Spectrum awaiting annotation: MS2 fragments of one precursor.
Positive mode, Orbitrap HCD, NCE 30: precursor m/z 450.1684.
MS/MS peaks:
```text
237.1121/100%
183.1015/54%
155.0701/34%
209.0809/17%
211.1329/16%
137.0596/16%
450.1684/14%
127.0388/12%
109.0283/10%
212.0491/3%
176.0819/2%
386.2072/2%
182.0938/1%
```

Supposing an [M+H]+ ion, M works out to 450.1684 - 1.0073 = 449.1611 Da.
Of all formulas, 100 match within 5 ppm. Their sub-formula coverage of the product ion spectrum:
C16H28ClN7O4S -0.2 ppm, 100%
C15H28N7O5PS +0.2 ppm, 100%
C21H27N3O6S -2.1 ppm, 100%
Rather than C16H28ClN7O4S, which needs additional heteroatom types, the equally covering C21H27N3O6S is selected (-2.1 ppm, RDBE 10).
With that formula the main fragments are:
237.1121 C13H17O4+, loss of C8H11N3O2S
211.1329 C12H19O3+, loss of C9H9N3O3S
209.0809 C11H13O4+, loss of C10H15N3O2S
183.1015 C10H15O3+, loss of C11H13N3O3S
Fragment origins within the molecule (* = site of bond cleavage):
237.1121 *C(=O)c1cc(OCC)c(OCC)c(OCC)c1
211.1329 *c1cc(OCC)c(OCC)c(OCC)c1
These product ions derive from CCOc1cc(C(=O)Nc2ccc3c(c2)N(C)S(=O)(=O)N3C)cc(OCC)c1OCC, molecular formula C21H27N3O6S.
